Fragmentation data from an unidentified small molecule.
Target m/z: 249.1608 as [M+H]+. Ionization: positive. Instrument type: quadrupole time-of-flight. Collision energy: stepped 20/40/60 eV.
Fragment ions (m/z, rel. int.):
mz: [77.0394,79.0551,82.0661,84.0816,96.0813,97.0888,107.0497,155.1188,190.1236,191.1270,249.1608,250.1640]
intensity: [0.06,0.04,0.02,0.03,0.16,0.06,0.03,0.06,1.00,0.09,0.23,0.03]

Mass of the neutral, [M+H]+ basis: 249.1608 - 1.0073 = 248.1535 Da
Got 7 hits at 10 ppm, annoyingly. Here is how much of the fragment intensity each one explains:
C11H21FN2O3 -0.4 ppm, 20%
C14H20N2O2 +4.2 ppm, 85%
C11H24N2O2S -9.4 ppm, 20%
The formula C14H20N2O2 best accounts for the observed fragments, at +4.2 ppm and RDBE 6.
Explained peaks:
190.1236 C12H16NO+, loss of C2H5NO
155.1188 C8H15N2O+, loss of C6H6O
97.0888 C6H11N+, loss of C8H10NO2
96.0813 C6H10N+, loss of C8H11NO2
77.0394 C6H5+, loss of C8H16N2O2; phenyl
Solution: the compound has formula C14H20N2O2 and SMILES CNC(=O)CN1CCCC1COc1ccccc1.
Chiral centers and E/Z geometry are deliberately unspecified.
